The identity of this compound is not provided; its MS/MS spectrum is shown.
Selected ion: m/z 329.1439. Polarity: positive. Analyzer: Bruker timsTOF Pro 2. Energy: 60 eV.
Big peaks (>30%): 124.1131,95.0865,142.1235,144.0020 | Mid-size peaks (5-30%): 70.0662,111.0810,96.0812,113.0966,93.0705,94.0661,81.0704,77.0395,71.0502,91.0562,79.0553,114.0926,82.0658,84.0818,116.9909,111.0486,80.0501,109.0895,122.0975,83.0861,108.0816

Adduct [M+H]+ -> M = 329.1439 - 1.0073 = 328.1366 Da
Taking C16H22ClFN2O2 from the 50 candidates at 10 ppm (+3.8 ppm error, RDBE 6).
Taking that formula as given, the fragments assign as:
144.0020 C6H4ClFN+, loss of C10H19NO2
142.1235 C8H16NO+, loss of C8H7ClFNO
124.1131 C8H14N+, loss of C8H9ClFNO2
113.0966 C7H13O+, loss of C9H10ClFN2O
111.0810 C7H11O+, loss of C9H12ClFN2O
96.0812 C6H10N+, loss of C10H13ClFNO2
95.0865 C7H11+, loss of C9H12ClFN2O2
81.0704 C6H9+, loss of C10H14ClFN2O2
70.0662 C4H8N+, loss of C12H15ClFNO2; pyrrolinium (proline/pyrrolidine immonium)
Fragments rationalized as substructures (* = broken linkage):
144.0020 *Nc1ccc(Cl)cc1F
142.1235 *CN1CCCC1(CC)CO
113.0966 *CCCC(*)(CC)CO
111.0810 *CCCC(*)(CC)CO
Spectrum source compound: c1(F)cc(Cl)ccc1NC(=O)CCN1CCCC1(CC)CO, C16H22ClFN2O2.
